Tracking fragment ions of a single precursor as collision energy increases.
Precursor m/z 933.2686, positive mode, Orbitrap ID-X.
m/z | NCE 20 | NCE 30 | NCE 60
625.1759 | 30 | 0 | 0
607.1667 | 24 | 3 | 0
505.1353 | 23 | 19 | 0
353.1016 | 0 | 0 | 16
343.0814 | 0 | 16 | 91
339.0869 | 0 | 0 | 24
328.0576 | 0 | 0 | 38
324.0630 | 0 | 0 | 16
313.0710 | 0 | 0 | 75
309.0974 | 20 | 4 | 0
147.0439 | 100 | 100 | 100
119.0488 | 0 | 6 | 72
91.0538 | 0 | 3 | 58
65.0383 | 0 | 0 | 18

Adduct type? [M+H]+
For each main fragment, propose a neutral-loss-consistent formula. 343.0814 C18H15O7+, 339.0869 C19H15O6+, 328.0576 C17H12O7+, 324.0630 C18H12O6+, 313.0710 C17H13O6+, 147.0439 C9H7O2+, 119.0488 C8H7O+, 91.0538 C7H7+
Formula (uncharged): C43H48O23
Propose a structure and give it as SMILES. COc1cc(-c2cc(=O)c3c(O)c(C4OC(CO)C(O)C(OC5OC(CO)C(O)C(O)C5OC5OC(CO)C(O)C(O)C5O)C4OC(=O)C=Cc4ccc(O)cc4)c(O)cc3o2)ccc1O
